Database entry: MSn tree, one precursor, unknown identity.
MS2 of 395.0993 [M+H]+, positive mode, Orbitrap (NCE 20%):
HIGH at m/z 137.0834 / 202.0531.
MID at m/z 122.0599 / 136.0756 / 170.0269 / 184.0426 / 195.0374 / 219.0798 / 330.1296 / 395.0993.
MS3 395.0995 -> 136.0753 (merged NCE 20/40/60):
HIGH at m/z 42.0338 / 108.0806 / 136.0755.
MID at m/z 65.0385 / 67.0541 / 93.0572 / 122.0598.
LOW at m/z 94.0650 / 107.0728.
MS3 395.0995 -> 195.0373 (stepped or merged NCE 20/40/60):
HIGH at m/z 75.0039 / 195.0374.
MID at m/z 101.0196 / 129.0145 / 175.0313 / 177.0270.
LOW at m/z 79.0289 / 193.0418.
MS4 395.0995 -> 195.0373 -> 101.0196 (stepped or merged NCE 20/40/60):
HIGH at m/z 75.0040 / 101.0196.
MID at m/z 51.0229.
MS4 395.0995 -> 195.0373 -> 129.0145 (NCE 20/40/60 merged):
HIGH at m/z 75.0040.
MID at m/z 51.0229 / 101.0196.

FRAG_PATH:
C14H18F3N4O4S+ -(C6H8F3N3O3S)-> C8H10NO+
What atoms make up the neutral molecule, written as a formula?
C14H17F3N4O4S
Identify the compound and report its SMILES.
CNC(=O)C1CCS(=O)(=O)C12CN(C(=O)c1n[nH]c(C(F)(F)F)c1C)C2
